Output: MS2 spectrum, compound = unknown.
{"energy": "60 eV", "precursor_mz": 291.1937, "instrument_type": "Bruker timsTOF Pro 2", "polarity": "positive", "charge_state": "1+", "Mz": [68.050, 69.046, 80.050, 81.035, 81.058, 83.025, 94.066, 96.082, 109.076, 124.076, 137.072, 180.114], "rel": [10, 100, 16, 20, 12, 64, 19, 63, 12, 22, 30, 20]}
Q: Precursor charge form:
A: [M+H]+
Q: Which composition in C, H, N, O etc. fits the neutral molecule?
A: C14H22N6O
Q: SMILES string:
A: CCn1c(C)nnc1CN1CCCC(c2nc(C)no2)C1
